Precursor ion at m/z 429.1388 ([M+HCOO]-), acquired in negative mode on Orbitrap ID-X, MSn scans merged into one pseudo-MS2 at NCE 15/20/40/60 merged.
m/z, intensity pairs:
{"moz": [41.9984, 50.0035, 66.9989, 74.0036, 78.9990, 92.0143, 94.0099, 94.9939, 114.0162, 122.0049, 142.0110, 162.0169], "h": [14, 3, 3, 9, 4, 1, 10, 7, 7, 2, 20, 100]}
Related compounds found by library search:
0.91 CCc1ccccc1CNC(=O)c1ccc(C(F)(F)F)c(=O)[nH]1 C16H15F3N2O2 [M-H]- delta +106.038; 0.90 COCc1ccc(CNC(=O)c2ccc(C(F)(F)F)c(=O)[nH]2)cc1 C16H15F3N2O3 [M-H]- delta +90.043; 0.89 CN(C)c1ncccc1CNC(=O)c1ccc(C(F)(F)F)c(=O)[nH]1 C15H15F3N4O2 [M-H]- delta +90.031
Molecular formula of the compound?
C17H19F3N4O3
Which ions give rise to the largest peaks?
162.0169 C6H3F3NO-; 142.0110 C6H2F2NO-; 41.9984 CNO-
Identify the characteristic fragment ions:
41.9984 = cyanate
Which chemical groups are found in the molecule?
amide, pyridine, pyrazole, trifluoromethyl
Identify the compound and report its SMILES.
CC1Cc2c(C(=O)NCCOc3ncccc3C(F)(F)F)n[nH]c2C(C)O1
